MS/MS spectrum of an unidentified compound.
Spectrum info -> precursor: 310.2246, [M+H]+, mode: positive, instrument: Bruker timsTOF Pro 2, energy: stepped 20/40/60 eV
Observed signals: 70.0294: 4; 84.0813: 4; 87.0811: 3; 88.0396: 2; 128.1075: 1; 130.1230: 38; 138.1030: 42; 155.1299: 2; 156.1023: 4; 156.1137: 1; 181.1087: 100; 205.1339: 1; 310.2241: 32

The [M+H]+ assignment implies a neutral mass of 310.2246 - 1.0073 = 309.2173 Da.
Within 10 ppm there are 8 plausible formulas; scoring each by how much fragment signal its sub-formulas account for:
C13H32N3O3P -2.6 ppm, 74%
C15H27N5O2 +2.7 ppm, 100%
C14H32ClN3O2 -3.2 ppm, 69%
C10H28ClN9 +5.5 ppm, 72%
C14H31NO6 +7.1 ppm, 69%
Best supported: C15H27N5O2, mass error +2.7 ppm, RDBE 5.
MS2 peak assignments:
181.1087 C8H13N4O+, loss of C7H15NO
156.1023 C8H14NO2+, loss of C7H14N4
138.1030 C7H12N3+, loss of C8H16N2O2
130.1230 C7H16NO+, loss of C8H12N4O
70.0294 C3H4NO+, loss of C12H24N4O
Spectrum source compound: CCC1(C)CN(C(=O)NCc2n[nH]c(C(C)(C)C)n2)CCO1, C15H27N5O2.
